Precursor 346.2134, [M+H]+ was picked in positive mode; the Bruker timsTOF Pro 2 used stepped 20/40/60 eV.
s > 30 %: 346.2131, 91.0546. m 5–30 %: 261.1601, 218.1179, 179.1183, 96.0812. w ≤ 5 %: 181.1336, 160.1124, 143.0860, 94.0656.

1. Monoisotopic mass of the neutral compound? 345.2052
2. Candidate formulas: C19H27N3O3 (+2.6 ppm), C13H29F2N3O5 (-4.1 ppm), C14H25F2N7O (-7.9 ppm); 27 CHNOPSFCl formulas within 10 ppm
3. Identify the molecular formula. C19H27N3O3
4. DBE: 8
5. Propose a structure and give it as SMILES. O=C(COCc1ccccc1)NC1CCN(CC(=O)NC2CC2)CC1
6. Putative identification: 2-(benzyloxy)-N-{1-[(cyclopropylcarbamoyl)methyl]piperidin-4-yl}acetamide
